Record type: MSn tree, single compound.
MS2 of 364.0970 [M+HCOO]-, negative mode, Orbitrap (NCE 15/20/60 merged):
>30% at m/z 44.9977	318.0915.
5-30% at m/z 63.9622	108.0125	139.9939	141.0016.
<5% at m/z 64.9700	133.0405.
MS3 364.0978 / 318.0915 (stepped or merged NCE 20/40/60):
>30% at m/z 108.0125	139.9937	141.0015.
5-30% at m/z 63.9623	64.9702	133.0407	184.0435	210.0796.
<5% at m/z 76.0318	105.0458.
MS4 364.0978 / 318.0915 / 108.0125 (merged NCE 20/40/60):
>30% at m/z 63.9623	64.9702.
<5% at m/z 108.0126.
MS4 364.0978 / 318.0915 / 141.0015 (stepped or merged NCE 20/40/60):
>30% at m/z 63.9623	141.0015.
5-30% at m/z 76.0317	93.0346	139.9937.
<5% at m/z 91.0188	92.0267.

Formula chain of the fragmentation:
C16H18N3O5S-, minus CH2O2 gives C15H16N3O3S-, minus C13H10N2O gives C2H6NO2S-
C16H18N3O5S-, minus CH2O2 gives C15H16N3O3S-, minus C9H11N3O gives C6H5O2S-
1. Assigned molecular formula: C15H17N3O3S
2. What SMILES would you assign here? CN(C)S(=O)(=O)c1ccc(C(=O)NCc2ccccn2)cc1
